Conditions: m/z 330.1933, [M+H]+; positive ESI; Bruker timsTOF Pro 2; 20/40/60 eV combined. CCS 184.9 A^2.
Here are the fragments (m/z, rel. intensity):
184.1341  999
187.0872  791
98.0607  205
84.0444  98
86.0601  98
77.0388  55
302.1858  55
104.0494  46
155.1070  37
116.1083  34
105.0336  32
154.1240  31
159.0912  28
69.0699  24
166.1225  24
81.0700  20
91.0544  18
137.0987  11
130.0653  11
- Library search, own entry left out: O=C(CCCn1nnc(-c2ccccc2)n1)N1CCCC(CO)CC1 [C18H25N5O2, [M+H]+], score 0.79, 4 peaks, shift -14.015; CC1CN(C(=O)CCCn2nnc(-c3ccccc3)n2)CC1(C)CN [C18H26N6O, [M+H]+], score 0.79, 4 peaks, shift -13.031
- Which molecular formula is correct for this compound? C17H23N5O2
- What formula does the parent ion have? C17H24N5O2+
- Putative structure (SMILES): O=C(CCCn1nnc(-c2ccccc2)n1)N1CC(C(C)(C)O)C1
